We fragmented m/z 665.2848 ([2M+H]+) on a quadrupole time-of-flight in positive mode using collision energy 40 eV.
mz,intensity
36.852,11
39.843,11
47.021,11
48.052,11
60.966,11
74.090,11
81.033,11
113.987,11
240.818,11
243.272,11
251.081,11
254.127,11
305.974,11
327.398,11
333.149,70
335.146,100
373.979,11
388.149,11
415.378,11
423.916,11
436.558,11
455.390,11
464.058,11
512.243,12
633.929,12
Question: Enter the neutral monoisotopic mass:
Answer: 332.1404
Question: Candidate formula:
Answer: C17H21ClN4O
Question: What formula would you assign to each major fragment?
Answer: 254.127 C15H16N3O+; 81.033 C5H5O+
Question: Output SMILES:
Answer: c1cccc(Cn2ccnc2NC(=O)C2CCCNC2C)c1Cl
